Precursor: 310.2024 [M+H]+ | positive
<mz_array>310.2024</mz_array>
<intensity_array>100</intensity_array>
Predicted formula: C18H23N5
Instrument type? Orbitrap ID-X
Collision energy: NCE 20
